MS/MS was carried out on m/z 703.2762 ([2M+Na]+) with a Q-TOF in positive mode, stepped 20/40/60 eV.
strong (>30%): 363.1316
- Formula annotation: C19H20N2O4
- What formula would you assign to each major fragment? 363.1316 C19H20N2NaO4+
